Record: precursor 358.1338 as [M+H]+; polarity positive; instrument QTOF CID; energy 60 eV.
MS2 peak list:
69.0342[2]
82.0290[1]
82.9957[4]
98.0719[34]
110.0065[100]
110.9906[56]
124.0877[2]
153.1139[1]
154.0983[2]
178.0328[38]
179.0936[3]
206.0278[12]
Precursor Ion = C17H20N5O2S+
Formula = C17H19N5O2S
Rdbe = 11
Groups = amide, thiophene
Smiles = Cc1nc(C)n(C2CN(C(=O)Cc3nc(-c4ccsc4)oc3C)C2)n1
